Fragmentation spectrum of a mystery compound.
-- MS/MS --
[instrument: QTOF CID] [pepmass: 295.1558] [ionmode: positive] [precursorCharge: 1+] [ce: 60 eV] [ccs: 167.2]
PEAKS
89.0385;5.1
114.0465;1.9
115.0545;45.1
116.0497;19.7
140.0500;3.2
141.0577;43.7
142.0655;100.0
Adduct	[M+H]+
Neutral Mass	294.1481
Precursor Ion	C17H19N4O+
Fragments	142.0655 C10H8N+, 141.0577 C10H7N+, 140.0500 C10H6N+
Formula	C17H18N4O
Rdbe	11
Groups	amide, benzene ring, pyridine, pyrazole
Smiles	CCCC(=O)Nc1ccn(Cc2cccc3cccnc23)n1
